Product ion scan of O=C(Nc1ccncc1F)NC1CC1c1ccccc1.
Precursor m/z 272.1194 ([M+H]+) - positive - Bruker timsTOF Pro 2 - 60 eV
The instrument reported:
strong (>30%): 113.052
medium (5-30%): 86.041 93.046 96.025
weak (<5%): 91.055 115.055 139.031
Collision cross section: 164.2
